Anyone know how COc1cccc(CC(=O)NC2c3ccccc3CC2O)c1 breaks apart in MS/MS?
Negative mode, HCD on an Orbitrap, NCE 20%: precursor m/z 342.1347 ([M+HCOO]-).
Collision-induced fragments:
| mass | Rel. Int. | ion |
| ----- | ----- | ----- |
| 44.9977 | 1000 |  |
| 147.0446 | 30 | C9H7O2- |
| 148.0762 | 42 | C9H10NO- |
| 174.0554 | 86 | C10H8NO2- |
| 278.1181 | 30 | C18H16NO2- |
| 296.1284 | 763 | C18H18NO3- |
